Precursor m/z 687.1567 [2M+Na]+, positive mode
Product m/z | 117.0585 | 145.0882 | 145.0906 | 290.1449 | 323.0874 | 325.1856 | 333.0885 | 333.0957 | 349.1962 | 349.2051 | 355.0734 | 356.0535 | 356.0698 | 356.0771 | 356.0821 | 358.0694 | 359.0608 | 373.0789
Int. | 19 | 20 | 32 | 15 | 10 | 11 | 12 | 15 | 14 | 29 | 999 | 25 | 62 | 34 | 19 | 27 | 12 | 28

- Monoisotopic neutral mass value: 332.0831
- So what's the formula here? C16H16N2O4S
- Annotated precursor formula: C32H32N4NaO8S2+
- Please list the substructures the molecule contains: carboxylic acid, aniline nitrogen, sulfonamide, benzene ring
- Structural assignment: Cn1cc(S(=O)(=O)N2CC3(CC3)c3ccccc32)cc1C(=O)O
- Instrument: Bruker timsTOF Pro 2
- Collision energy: stepped 20/40/60 eV
- Collision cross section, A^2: 257.6
